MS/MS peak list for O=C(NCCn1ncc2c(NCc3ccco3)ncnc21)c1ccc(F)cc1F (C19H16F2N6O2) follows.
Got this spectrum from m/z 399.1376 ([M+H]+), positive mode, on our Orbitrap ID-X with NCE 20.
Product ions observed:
strong (>30%): 81.0334 216.0880 399.1374
medium (5-30%): 184.0569 331.1113
weak (<5%): 148.0618
